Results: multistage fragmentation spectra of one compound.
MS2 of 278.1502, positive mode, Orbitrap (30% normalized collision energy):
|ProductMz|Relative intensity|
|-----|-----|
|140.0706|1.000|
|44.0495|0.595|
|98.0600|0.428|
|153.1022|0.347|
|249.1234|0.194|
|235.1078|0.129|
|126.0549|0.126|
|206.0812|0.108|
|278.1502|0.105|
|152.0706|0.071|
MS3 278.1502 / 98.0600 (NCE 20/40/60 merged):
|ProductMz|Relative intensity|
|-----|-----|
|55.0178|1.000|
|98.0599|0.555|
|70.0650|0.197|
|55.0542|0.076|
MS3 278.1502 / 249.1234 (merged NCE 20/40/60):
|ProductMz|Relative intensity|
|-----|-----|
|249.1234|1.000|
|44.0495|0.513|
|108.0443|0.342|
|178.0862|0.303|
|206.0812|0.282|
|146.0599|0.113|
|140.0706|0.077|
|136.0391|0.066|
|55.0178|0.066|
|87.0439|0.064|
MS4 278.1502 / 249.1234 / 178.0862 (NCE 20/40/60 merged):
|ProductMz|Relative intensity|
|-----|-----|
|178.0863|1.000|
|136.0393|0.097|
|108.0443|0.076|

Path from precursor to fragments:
C14H20N3O3+, minus C9H12N2O2 gives C5H8NO+
C14H20N3O3+, minus CH3N gives C13H17N2O3+, minus C3H5NO gives C10H12NO2+
Adduct: [M+H]+
Formula: C14H19N3O3
Smiles: NCCOc1ccc(NC(=O)C2CCC(=O)NC2)cc1
